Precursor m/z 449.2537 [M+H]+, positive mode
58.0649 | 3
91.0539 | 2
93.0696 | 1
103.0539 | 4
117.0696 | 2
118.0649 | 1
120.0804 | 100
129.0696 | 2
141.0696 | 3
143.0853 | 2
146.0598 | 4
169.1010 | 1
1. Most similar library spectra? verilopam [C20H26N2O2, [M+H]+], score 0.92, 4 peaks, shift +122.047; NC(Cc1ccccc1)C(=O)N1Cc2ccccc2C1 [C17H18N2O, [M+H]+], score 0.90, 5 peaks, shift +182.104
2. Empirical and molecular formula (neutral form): C26H32N4O3
3. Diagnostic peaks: 91.0539 = benzyl/tropylium
4. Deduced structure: CC(NC(=O)N1CC(c2ccccc2)C2COCCC21)c1ccc(NC(=O)NC2CC2)cc1
5. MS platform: Orbitrap ID-X
6. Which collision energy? NCE 60%
